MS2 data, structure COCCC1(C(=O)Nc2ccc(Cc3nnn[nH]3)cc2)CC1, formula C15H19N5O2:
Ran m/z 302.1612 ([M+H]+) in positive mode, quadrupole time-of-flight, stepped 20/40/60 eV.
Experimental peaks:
strong (>30%): 85.0656 127.0764 200.1083 242.1294
medium (5-30%): 95.0500 119.0739 132.0455 144.0811 145.0893 158.0976 172.1139 186.0926 232.1344 270.1357
